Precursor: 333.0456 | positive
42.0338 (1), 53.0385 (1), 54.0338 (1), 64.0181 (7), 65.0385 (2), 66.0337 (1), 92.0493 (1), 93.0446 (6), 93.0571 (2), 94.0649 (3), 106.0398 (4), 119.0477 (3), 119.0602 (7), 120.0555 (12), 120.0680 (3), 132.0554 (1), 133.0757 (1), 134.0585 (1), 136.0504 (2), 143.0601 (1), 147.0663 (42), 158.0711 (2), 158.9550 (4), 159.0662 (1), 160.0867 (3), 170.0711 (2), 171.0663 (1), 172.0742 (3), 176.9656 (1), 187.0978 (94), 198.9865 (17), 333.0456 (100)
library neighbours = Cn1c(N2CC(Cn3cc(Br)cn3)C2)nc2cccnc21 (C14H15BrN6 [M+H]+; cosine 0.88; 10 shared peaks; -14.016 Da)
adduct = [M+H]+
formula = C13H13BrN6
smiles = Brc1cnn(CC2CN(c3nccn4nccc34)C2)c1
instrument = Orbitrap ID-X, MSn scans merged into one pseudo-MS2
collision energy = merged NCE 20/40/45/60
